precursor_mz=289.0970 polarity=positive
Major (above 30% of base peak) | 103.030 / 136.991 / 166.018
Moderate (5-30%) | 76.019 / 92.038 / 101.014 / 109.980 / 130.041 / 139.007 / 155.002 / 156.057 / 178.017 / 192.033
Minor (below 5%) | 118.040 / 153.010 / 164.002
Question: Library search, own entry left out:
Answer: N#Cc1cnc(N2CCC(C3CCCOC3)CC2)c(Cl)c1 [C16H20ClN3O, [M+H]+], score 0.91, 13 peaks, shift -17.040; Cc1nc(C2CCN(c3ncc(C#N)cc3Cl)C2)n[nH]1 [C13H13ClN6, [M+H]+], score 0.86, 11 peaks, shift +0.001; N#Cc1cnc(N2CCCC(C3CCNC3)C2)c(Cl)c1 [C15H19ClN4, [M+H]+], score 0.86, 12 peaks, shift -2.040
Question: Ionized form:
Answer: [M+H]+
Question: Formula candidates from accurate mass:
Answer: C10H14ClFN6O (-1.5 ppm), C11H17F4O2P (-1.8 ppm), C13H13ClN6 (+2.4 ppm), C16H11F3N2 (+8.0 ppm); 46 CHNOPSFCl formulas within 10 ppm
Question: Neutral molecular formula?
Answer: C13H13ClN6
Question: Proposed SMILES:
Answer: N#Cc1cnc(N2CCC(n3cncn3)CC2)c(Cl)c1
Question: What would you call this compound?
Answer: 5-chloro-6-[4-(1H-1,2,4-triazol-1-yl)piperidin-1-yl]pyridine-3-carbonitrile
Question: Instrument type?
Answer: Bruker timsTOF Pro 2
Question: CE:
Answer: 60 eV
Question: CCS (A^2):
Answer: 174.7
